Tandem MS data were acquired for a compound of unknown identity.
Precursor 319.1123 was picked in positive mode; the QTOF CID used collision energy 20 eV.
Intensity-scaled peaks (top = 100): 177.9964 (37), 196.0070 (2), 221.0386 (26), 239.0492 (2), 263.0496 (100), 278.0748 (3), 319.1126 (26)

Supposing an [M+H]+ ion, M works out to 319.1123 - 1.0073 = 318.1050 Da.
Accurate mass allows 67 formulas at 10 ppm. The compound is C16H18N2O3S (+3.8 ppm, 9 rings plus double bonds).
Main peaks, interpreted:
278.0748 C13H14N2O3S+, loss of C3H5
263.0496 C12H11N2O3S+, loss of C4H8
221.0386 C10H9N2O2S+, loss of C6H10O
177.9964 C8H4NO2S+, loss of C8H15NO
The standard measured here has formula C16H18N2O3S and structure O=C(c1csc(-c2ccoc2)n1)N1CCOCC1CC1CC1.
